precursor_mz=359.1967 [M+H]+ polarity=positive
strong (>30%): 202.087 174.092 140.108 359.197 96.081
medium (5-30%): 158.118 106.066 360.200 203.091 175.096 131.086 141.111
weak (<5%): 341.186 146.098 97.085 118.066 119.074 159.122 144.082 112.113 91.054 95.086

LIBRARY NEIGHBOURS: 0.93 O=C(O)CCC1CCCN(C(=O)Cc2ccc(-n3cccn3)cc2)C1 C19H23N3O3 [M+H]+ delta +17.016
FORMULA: C20H26N2O4
PRECURSOR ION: C20H27N2O4+
RDBE: 9
SMILES: O=C(O)CCC1CCCN(C(=O)Cc2ccc(N3CCCC3=O)cc2)C1
INSTRUMENT: Bruker timsTOF Pro 2
COLLISION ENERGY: 20/40/60 eV combined
CCS: 177.1
